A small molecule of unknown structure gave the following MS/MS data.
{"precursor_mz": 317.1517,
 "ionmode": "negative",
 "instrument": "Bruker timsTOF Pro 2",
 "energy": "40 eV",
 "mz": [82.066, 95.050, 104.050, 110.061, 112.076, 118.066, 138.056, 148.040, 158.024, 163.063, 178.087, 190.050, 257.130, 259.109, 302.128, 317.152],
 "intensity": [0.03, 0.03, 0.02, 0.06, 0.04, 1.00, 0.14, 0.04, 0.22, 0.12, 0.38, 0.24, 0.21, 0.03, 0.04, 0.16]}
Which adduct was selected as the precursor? [M-H]-. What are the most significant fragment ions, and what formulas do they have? 257.130 C15H17N2O2-, 190.050 C10H8NO3-, 178.087 C10H12NO2-, 158.024 C9H4NO2-, 118.066 C8H8N-. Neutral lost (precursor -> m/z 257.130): C2H4O2. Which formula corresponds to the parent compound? C17H22N2O4. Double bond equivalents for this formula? 8. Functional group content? ester, amide, lactam, methoxy, benzene ring. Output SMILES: COC(=O)C(C)c1ccc(NC(=O)C2CCCCC(=O)N2)cc1. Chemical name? methyl 2-[4-(7-oxoazepane-2-amido)phenyl]propanoate.
